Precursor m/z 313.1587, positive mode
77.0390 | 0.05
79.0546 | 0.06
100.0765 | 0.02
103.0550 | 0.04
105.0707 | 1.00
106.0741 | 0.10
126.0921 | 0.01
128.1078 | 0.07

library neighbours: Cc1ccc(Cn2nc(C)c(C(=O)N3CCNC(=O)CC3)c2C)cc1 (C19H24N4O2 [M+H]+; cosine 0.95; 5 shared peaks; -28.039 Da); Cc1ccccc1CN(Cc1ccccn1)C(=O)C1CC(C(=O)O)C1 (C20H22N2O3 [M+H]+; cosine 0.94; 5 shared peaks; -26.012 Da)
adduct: [M+H]+
formula: C15H24N2O3S
rdbe: 5
smiles: Cc1cccc(CS(=O)(=O)NC(C)CN2CCOCC2)c1
instrument: Bruker timsTOF Pro 2
collision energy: 40 eV
ccs: 167.4
